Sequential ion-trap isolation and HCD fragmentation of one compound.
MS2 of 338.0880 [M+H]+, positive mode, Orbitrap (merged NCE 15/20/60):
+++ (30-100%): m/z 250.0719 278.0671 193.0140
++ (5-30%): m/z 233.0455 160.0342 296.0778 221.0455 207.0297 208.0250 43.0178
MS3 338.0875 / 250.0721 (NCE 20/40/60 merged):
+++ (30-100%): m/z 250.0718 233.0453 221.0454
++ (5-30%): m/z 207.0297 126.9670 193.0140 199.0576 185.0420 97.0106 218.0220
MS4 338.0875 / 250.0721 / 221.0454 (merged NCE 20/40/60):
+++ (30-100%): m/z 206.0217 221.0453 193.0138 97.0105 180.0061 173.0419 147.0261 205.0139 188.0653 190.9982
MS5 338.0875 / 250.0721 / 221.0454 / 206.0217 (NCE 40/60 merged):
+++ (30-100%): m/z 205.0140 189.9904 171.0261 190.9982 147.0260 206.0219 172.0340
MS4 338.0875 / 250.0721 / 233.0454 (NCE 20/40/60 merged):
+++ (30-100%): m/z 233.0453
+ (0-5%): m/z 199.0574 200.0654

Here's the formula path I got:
C16H20NO3S2+, minus C3H4O3 gives C13H16NS2+, minus CH3N gives C12H13S2+, minus CH3 gives C11H10S2+
C16H20NO3S2+, minus C3H4O3 gives C13H16NS2+, minus H3N gives C13H13S2+
Formula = C16H19NO3S2
Smiles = CC(=O)OC(C)(C)C(=O)NCCc1ccc(-c2cccs2)s1
Name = 1-[(2-{[2,2'-bithiophene]-5-yl}ethyl)carbamoyl]-1-methylethyl acetate
